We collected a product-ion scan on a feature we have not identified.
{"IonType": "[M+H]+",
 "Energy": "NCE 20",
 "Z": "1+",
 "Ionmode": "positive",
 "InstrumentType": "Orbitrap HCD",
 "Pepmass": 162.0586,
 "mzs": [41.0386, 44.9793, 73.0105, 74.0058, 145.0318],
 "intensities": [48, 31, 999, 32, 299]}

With [M+H]+ as the ion type, we get M = 162.0586 - 1.0073 = 161.0513.
A 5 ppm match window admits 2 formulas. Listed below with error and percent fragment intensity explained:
C4H5F2N5 +0.1 ppm, 25%
C6H11NO2S +1.7 ppm, 100%
m/z 73.0105 is explained by C6H11NO2S as C3H5S+; no subformula of C4H5F2N5 matches it.
C6H11NO2S is favoured by the fragmentation data (+1.7 ppm; RDBE 2).
Explained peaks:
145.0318 C6H9O2S+, loss of ammonia (H3N)
74.0058 C2H4NS+, loss of C4H8O2
73.0105 C3H5S+, loss of C3H7NO2
44.9793 CHS+, loss of C5H11NO2
41.0386 C3H5+, loss of C3H7NO2S
Portions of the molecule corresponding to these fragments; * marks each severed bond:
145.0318 *C(CSCC=C)C(=O)O
74.0058 *SCC(*)N
73.0105 *SCC=C
Compound: S-allyl-L-cysteine. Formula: C6H11NO2S. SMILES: C=CCSCC(N)C(=O)O.
Which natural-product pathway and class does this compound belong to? Amino acids and Peptides; Small peptides
Reported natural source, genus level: Allium
